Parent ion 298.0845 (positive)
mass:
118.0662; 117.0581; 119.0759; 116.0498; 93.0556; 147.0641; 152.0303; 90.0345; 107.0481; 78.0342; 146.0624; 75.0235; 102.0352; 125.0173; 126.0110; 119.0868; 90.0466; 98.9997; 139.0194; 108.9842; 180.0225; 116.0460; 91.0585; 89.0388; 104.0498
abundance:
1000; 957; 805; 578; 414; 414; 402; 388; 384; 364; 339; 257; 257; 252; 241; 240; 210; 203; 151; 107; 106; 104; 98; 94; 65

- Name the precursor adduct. [M+H]+
- Identify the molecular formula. C14H16ClNO4
- Compound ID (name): 2-chloro-5-[2-(cyclopropylmethoxy)propanamido]benzoic acid
- Which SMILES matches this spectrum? CC(OCC1CC1)C(=O)Nc1ccc(Cl)c(C(=O)O)c1
- Which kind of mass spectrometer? Bruker timsTOF Pro 2
- Energy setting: 60 eV
- CCS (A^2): 170.4
